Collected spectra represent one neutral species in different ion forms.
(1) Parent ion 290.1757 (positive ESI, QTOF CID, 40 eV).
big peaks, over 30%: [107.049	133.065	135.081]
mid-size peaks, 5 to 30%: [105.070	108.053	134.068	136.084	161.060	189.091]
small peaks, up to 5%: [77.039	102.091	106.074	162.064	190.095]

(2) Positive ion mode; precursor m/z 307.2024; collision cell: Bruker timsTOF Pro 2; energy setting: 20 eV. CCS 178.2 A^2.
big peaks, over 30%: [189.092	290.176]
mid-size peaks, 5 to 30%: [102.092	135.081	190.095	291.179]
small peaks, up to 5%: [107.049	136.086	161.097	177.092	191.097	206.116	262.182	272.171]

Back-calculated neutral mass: 306.1950 from 290.1757 as [M+H-NH3]+; 306.1951 from 307.2024 as [M+H]+.
Which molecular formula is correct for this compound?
C17H26N2O3
Give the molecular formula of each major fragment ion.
from the [M+H-NH3]+ precursor, 189.091 C12H13O2+; 135.081 C9H11O+; 133.065 C9H9O+; 107.049 C7H7O+; 105.070 C8H9+
SMILES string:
CCOc1ccc(CC(CNC(=O)C(C)(C)C)C(N)=O)cc1
